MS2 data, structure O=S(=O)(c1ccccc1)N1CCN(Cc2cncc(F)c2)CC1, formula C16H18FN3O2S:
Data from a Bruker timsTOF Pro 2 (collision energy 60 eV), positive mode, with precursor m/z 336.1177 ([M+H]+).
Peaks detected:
<productMz>83.030 83.061 85.045 90.034 92.050 98.040 110.040 112.056 124.056 137.051 139.067 153.083</productMz>
<relInt>15 4 2 5 4 2 100 15 4 5 4 28</relInt>
Ion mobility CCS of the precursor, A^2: 174.9
